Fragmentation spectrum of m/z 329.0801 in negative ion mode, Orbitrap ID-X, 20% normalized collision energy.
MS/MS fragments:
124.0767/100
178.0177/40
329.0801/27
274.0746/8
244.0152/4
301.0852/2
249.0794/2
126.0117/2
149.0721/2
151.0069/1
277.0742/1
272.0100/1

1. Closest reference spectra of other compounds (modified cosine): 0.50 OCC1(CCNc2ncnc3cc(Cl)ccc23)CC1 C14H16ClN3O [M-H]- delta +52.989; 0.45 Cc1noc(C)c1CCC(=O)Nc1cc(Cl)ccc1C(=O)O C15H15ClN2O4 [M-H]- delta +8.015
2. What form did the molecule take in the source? [M-H]-
3. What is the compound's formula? C16H15ClN4O2
4. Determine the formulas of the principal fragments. 274.0746 C14H13ClN3O-, 178.0177 C8H5ClN3-, 124.0767 C7H10NO-
5. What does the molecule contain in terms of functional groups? ketone; aniline nitrogen; nitrile; benzene ring; aryl chloride
6. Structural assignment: CC(C)(C)c1cc(C(=O)C(C#N)=NNc2cccc(Cl)c2)no1
7. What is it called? ESI-09
